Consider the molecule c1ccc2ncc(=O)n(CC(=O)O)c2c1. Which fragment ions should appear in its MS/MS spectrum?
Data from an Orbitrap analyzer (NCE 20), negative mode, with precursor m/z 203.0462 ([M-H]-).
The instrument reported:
short [<5%]: 133.040 / 145.040 / 175.051 | medium [5-30%]: 117.046 | tall [>30%]: 131.061 / 159.056
